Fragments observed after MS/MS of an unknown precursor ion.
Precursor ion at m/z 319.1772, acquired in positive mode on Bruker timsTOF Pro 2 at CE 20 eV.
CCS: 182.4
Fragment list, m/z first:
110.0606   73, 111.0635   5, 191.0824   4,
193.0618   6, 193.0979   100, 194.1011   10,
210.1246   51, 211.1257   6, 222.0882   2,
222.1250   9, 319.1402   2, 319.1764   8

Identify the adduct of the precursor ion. [M+H]+
PRECURSOR_FORMULA: C16H23N4O3+
Can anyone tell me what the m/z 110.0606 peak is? C6H8NO+
Composition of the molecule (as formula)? C16H22N4O3
Unsaturation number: 8
Canonical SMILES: Cc1noc(C)c1CNC(=O)c1nn(C)c2c1CC(C)OC2C
